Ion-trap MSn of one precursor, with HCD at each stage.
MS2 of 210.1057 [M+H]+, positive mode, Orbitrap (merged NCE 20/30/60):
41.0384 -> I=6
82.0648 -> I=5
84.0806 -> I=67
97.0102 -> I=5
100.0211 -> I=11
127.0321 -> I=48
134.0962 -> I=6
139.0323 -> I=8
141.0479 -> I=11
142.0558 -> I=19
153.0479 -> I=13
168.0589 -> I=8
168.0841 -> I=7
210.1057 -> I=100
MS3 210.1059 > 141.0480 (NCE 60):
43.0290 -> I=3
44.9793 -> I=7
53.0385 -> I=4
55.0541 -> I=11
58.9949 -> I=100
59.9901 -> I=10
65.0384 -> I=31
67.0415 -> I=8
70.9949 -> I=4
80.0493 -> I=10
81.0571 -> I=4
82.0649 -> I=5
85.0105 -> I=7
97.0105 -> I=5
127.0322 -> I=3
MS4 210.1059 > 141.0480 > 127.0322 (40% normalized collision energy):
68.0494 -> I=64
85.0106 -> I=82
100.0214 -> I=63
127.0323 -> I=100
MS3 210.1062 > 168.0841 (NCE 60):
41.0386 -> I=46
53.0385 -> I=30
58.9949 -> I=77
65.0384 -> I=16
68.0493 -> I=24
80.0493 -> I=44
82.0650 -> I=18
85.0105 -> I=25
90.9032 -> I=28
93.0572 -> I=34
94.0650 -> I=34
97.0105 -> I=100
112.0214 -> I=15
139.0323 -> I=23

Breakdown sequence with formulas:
C10H16N3S+ -(C4H7N)-> C6H9N2S+ -(CH2)-> C5H7N2S+
C10H16N3S+ -(CH2N2)-> C9H14NS+
Best-fit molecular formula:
C10H15N3S
Library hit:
Talipexole
Write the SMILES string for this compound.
C=CCN1CCc2nc(N)sc2CC1
